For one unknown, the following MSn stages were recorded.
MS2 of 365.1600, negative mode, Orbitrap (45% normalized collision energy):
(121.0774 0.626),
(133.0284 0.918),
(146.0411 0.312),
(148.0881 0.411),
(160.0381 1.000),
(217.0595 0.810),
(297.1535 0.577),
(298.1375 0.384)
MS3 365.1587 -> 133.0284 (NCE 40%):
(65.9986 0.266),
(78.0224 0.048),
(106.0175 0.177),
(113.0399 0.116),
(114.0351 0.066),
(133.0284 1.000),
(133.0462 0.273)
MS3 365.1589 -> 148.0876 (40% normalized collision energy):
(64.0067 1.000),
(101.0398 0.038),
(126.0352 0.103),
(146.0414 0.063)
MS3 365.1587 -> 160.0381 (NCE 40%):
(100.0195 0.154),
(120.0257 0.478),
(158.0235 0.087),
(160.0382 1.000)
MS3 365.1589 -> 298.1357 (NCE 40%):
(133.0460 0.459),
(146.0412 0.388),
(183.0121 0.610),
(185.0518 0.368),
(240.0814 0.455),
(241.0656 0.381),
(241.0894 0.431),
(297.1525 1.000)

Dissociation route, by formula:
C18H20F3N4O- -(C10H10F3NO)-> C8H10N3-
C18H20F3N4O- -(CH3F2N)-> C17H17FN3O-
ADDUCT	[M-H]-
FORMULA	C18H21F3N4O
SMILES	CC(C)Cn1ncc(NC(=O)N2CCc3cc(F)ccc3C2)c1C(F)F
